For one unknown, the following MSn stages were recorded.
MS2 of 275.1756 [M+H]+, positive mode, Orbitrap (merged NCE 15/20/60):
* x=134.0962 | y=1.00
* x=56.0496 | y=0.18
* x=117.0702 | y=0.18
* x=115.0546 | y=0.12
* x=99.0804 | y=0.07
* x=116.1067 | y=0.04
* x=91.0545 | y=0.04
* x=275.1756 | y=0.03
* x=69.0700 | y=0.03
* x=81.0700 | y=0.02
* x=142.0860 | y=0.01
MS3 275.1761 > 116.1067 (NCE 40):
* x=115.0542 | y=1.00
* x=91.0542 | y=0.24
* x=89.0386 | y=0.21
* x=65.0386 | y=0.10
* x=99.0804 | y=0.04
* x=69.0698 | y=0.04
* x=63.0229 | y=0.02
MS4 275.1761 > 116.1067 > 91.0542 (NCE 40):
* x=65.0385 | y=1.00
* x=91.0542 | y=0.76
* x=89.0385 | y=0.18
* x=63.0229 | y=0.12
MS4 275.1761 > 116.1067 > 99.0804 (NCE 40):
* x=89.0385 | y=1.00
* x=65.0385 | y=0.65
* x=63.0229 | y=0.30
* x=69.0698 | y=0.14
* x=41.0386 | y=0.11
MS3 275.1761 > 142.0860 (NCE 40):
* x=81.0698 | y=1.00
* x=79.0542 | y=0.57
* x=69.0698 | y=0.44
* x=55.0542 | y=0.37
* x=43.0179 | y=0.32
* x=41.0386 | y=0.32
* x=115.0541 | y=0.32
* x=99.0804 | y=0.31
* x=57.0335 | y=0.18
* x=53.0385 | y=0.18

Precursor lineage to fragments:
C16H23N2O2+ -(C10H9NO)-> C6H14NO+ -(H3N)-> C6H11O+
C16H23N2O2+ -(C9H11N)-> C7H12NO2+
Formula	C16H22N2O2
Smiles	O=C(NCC1CCOCC1)NC1(c2ccccc2)CC1
